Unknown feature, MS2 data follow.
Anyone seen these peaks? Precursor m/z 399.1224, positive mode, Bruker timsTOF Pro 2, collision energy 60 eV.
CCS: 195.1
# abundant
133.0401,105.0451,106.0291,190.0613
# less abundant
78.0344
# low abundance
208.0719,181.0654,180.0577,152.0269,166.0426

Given [M+H]+, one obtains M = 399.1224 - 1.0073 = 398.1151 Da.
Mass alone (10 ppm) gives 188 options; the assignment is C20H19ClN4O3, error +1.4 ppm, RDBE 13.
Formulas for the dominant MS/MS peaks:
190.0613 C9H8N3O2+, loss of C11H12ClNO
78.0344 C5H4N+, loss of C15H16ClN3O3
Which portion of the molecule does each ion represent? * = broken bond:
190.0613 *c1ccc2c(=O)n(C)c(=O)n(C)c2n1
Compound: Cn1c(=O)c2ccc(C(=O)N3CCCCc4cc(Cl)ccc43)nc2n(C)c1=O; Formula: C20H19ClN4O3
